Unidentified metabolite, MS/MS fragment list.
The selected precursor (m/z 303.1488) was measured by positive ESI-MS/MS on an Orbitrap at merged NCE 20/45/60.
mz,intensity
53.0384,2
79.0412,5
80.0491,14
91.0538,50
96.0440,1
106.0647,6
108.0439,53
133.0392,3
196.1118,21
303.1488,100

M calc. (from [M+H]+): 303.1488 - 1.0073 = 302.1415 Da
15 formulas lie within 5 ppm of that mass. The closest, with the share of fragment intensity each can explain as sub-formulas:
C10H16F2N8O 0.0 ppm, 100%
C12H22N4O3S +0.9 ppm, 98%
C20H18N2O -1.3 ppm, 100%
Parsimony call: C20H18N2O (-1.3 ppm, RDBE 13) beats C10H16F2N8O, which covers the fragments equally but needs more heteroatom kinds.
Fragment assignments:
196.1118 C14H14N+, loss of C6H5NO
133.0392 C7H5N2O+, loss of C13H14
108.0439 C6H6NO+, loss of C14H13N
106.0647 C7H8N+, loss of C13H11NO
91.0538 C7H7+, loss of C13H12N2O; benzyl/tropylium
80.0491 C5H6N+, loss of C15H13NO
79.0412 C5H5N+, loss of C15H14NO
Bond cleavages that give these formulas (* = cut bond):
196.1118 *N(Cc1ccccc1)Cc1ccccc1
108.0439 *C(=O)c1cccnc1
80.0491 *c1cccnc1
79.0412 *c1cccnc1
The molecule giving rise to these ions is O=C(c1cccnc1)N(Cc1ccccc1)Cc1ccccc1 (C20H18N2O).
